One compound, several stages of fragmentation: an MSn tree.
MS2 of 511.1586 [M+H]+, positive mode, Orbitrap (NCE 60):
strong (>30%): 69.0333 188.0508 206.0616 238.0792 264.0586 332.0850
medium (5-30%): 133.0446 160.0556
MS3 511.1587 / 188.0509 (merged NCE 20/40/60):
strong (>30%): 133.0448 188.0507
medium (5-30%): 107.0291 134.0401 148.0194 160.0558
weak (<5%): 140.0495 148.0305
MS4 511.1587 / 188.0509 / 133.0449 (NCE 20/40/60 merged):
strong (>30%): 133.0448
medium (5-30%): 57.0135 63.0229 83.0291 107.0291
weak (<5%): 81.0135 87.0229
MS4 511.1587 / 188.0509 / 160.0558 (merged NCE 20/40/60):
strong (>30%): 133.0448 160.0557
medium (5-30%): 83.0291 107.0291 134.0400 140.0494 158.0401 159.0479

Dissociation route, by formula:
C26H22F3N4O4+, minus C15H15F2N3O3 gives C11H7FNO+, minus C2HNO gives C9H6F+
C26H22F3N4O4+, minus C15H15F2N3O3 gives C11H7FNO+, minus CO gives C10H7FN+
{"formula": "C26H21F3N4O4", "smiles": "O=C(Nc1cc(Oc2cc(F)c(NC(=O)C3(C(=O)Nc4ccc(F)cc4)CC3)cc2F)ccn1)C1CC1", "name": "Altiratinib"}
